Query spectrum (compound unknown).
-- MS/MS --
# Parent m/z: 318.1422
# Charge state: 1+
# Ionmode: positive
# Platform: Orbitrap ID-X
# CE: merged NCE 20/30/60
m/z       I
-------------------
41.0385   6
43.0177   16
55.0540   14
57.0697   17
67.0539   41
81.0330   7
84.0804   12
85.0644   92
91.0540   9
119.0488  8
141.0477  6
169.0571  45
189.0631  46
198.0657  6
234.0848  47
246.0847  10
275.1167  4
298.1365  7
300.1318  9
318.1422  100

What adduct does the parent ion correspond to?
[M+H]+
Computed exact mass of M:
317.1351
Looking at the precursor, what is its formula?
C14H19F3N3O2+
Proposed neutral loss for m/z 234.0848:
C5H8O
Signature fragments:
57.0697 = butyl cation
Which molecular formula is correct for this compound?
C14H18F3N3O2
Substructure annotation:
amide; pyrazole; trifluoromethyl
2D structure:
O=C(Cn1nc(C(F)(F)F)cc1C1CC1)NCC1CCCO1
